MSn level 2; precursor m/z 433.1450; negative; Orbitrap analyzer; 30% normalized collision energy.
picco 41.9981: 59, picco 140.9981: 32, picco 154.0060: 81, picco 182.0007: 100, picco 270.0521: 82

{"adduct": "[M-H]-", "candidate_formulas": "C21H24ClFN4O3 (+0.4 ppm), C14H21ClF2N10O2 (+4.0 ppm), C14H20F6N6O3 (+5.0 ppm); 111 CHNOPSFCl formulas within 5 ppm", "formula": "C21H24ClFN4O3", "fragments": "41.9981 CNO-", "groups": "amide, tertiary amine, urea, benzene ring, piperazine, aryl fluoride, aryl chloride", "smiles": "CC1CN(Cc2ccc(F)cc2)CCN1C(=O)COc1ccc(Cl)cc1NC(N)=O"}
